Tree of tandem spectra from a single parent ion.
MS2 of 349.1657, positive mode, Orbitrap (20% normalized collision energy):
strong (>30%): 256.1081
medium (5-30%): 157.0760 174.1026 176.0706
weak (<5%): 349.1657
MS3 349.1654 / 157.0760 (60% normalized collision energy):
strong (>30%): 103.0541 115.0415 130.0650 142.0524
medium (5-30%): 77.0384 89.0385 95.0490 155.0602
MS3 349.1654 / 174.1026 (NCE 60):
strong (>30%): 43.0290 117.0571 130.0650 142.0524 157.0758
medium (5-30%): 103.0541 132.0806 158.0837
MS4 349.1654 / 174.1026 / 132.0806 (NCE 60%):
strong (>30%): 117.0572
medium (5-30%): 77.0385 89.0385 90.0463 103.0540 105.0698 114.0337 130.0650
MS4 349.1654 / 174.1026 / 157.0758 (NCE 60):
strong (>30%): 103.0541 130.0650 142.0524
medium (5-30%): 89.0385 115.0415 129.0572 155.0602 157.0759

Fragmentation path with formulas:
C20H21N4O2+, minus C10H12N2O2 gives C10H9N2+
C20H21N4O2+, minus C10H9NO2 gives C10H12N3+, minus CH2N2 gives C9H10N+
C20H21N4O2+, minus C10H9NO2 gives C10H12N3+, minus H3N gives C10H9N2+
{"adduct": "[M+H]+", "formula": "C20H20N4O2", "smiles": "Cc1[nH]c2ccccc2c1C=NNC(=O)CCC(=O)Nc1ccccc1"}
